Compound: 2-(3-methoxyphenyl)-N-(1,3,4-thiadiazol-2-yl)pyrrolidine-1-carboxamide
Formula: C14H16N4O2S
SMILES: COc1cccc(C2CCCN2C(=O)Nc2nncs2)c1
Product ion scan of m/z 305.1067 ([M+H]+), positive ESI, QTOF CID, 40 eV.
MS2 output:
DOMINANT:
161.0961 146.0730 135.0444 102.0123
INTERMEDIATE:
176.1074 131.0853 131.0494 129.0700 128.0621 127.9915 121.0651 119.0496 107.0497 105.0702 91.0547 82.0293
Collision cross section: 166.3
